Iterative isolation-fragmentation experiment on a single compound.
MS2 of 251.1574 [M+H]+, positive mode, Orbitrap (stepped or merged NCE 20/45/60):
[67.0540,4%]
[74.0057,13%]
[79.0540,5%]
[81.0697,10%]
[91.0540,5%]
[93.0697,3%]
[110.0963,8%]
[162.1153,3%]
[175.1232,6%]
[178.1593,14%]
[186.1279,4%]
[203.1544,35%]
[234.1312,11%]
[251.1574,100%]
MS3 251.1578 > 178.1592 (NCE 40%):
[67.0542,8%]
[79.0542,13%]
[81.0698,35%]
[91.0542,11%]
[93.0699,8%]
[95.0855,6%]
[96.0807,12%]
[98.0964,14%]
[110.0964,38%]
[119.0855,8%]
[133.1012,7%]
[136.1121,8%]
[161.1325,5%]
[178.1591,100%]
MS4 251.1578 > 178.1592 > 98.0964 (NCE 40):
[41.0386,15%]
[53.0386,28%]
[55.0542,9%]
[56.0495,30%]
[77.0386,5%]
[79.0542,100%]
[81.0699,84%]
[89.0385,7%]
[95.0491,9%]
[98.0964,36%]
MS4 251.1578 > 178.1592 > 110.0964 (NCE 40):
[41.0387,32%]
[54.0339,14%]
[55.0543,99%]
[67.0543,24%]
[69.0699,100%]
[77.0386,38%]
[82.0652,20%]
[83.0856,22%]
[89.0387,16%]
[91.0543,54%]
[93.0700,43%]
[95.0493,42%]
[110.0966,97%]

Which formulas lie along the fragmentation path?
C14H23N2S+ -(C2H3NS)-> C12H20N+ -(C6H8)-> C6H12N+
C14H23N2S+ -(C2H3NS)-> C12H20N+ -(C5H8)-> C7H12N+
{"formula": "C14H22N2S", "smiles": "CSC1=NC2(CCCCC2)C2=C(CCCC2)N1"}
